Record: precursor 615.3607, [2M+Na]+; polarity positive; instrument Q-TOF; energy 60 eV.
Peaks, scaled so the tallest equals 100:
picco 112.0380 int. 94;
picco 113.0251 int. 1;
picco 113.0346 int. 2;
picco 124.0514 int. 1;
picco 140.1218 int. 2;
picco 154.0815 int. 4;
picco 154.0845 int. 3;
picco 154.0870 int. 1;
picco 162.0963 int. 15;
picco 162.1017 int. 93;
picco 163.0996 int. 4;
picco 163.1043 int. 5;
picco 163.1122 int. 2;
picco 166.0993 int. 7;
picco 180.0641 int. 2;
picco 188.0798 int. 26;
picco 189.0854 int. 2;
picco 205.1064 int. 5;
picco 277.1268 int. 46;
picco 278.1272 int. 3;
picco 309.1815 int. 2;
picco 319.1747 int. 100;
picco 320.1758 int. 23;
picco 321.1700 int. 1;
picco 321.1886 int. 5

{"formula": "C14H24N4O3", "precursor_ion": "C28H48N8NaO6+", "fragments": "319.1747 C14H24N4NaO3+; 277.1268 C11H18N4NaO3+; 188.0798 C8H11N3NaO+; 166.0993 C8H12N3O+; 112.0380 C3H7NNaO2+", "rdbe": "5", "smiles": "Cc1cc(NC(=O)NCCC(=O)OC(C)C)nn1C(C)C"}
